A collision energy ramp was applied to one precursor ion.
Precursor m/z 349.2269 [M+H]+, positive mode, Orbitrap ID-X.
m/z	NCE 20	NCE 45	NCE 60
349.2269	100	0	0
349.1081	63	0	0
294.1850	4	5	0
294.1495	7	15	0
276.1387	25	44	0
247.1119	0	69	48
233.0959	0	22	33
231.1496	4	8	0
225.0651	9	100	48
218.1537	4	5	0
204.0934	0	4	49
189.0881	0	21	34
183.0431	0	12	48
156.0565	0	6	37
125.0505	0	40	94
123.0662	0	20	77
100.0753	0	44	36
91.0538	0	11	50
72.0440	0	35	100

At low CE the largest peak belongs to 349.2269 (C23H29N2O+); by high CE, 72.0440 (C3H6NO+) is largest.
Fragments	276.1387 C19H18NO+, 247.1119 C18H15O+, 233.0959 C17H13O+, 204.0934 C16H12+, 100.0753 C5H10NO+, 72.0440 C3H6NO+
Formula	C23H28N2O
Smiles	CCN(CC)C(=O)c1ccc(C(=C2CCNCC2)c2ccccc2)cc1
